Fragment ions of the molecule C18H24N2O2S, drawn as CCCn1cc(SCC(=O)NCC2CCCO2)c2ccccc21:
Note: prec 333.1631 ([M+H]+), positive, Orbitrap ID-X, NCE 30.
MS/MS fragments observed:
85.064; 18 C5H9O+ / 102.091; 100 C5H12NO+ / 172.112; 2 / 174.058; 5 C7H12NO2S+ / 190.069; 92 C11H12NS+ / 204.084; 5 C12H14NS+ / 232.079; 4 C13H14NOS+ / 333.163; 10 C18H25N2O2S+
